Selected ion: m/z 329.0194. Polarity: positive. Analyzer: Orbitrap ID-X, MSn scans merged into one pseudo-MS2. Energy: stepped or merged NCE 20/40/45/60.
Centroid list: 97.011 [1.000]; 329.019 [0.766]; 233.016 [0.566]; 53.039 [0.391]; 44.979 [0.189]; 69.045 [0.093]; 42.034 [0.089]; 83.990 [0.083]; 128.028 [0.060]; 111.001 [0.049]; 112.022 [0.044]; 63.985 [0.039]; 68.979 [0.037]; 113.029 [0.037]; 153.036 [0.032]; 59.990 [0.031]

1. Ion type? [M+H]+
2. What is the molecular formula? C11H12N4O2S3
3. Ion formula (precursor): C11H13N4O2S3+
4. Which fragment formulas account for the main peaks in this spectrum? 233.016 C6H9N4O2S2+, 113.029 C5H7NS+, 112.022 C5H6NS+, 97.011 C5H5S+, 63.985 H2NOS+
5. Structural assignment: c1(S(=O)(=O)NCc2cccs2)c(C)nc2sc(C)nn12
6. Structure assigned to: 2,6-DIMETHYL-N-[(THIOPHEN-2-YL)METHYL]IMIDAZO[2,1-B][1,3,4]THIADIAZOLE-5-SULFONAMIDE
